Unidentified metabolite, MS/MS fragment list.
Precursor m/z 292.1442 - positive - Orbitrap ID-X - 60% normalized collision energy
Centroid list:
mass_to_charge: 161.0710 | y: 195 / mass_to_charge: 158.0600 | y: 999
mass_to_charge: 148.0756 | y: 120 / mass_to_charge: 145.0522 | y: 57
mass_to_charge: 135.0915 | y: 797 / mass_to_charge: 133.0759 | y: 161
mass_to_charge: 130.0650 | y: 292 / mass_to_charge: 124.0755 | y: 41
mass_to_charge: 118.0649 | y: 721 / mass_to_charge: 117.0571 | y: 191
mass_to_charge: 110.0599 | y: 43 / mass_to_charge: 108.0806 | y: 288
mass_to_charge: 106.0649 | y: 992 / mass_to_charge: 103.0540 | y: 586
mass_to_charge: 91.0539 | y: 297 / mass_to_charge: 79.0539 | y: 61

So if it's [M+H]+, the molecule itself is 292.1442 - 1.0073 = 291.1369 Da.
Mass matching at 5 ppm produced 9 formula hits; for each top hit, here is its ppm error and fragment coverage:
C8H15F2N9O +0.6 ppm, 100%
C18H17N3O -0.8 ppm, 100%
C15H18FN3O2 -4.7 ppm, 100%
Coverage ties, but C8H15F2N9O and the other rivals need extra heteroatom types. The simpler C18H17N3O is right (-0.8 ppm; RDBE 12).
Formulas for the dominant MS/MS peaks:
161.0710 C9H9N2O+, loss of C9H9N
158.0600 C10H8NO+, loss of C8H10N2
135.0915 C8H11N2+, loss of C10H7NO
130.0650 C9H8N+, loss of C9H10N2O
118.0649 C8H8N+, loss of C10H10N2O
108.0806 C7H10N+, loss of C11H8N2O
106.0649 C7H8N+, loss of C11H10N2O
103.0540 C8H7+, loss of C10H11N3O
91.0539 C7H7+, loss of C11H11N3O
Fragment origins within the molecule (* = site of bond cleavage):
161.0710 *C(=O)N1CCc2ncccc2C1
158.0600 *C(=O)c1cc2cccc(C)c2[nH]1
135.0915 *N1CCc2ncccc2C1
130.0650 *c1cc2cccc(C)c2[nH]1
Answer: C18H17N3O, Cc1cccc2cc(C(=O)N3CCc4ncccc4C3)[nH]c12
